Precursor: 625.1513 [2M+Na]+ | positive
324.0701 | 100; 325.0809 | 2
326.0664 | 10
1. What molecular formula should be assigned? C13H19NO3S2
2. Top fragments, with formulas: 324.0701 C13H19NNaO3S2+
3. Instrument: Bruker timsTOF Pro 2
4. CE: 20 eV
5. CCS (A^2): 251.9
